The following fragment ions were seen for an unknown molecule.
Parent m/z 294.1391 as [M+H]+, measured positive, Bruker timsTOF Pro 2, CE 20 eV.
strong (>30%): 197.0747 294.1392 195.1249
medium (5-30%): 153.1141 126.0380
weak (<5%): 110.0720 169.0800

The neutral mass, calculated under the [M+H]+ assumption, is 294.1391 - 1.0073 = 293.1318 Da.
There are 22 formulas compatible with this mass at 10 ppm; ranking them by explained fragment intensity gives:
C10H20FN5O2S -1.2 ppm, 100%
C8H14F3N9 -2.1 ppm, 100%
C13H19N5OS +2.7 ppm, 100%
C11H24N3O2PS -2.9 ppm, 100%
C10H17F2N5O3 +6.4 ppm, 100%
Spectrum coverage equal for C13H19N5OS and C8H14F3N9. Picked C13H19N5OS, +2.7 ppm, RDBE 7.
The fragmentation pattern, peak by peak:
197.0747 C9H13N2OS+, loss of C4H7N3
195.1249 C9H15N4O+, loss of C4H5NS
153.1141 C7H13N4+, loss of C6H7NOS
126.0380 C6H8NS+, loss of C7H12N4O
110.0720 C5H8N3+, loss of C8H12N2OS
Bond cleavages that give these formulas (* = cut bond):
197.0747 *CN1CCOC(c2nc(C)cs2)C1
195.1249 *C1CN(Cc2nnc(C)n2C)CCO1
126.0380 *CC(*)c1nc(C)cs1
110.0720 *Cc1nnc(C)n1C
With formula C13H19N5OS, the structure that explains the spectrum is Cc1csc(C2CN(Cc3nnc(C)n3C)CCO2)n1.
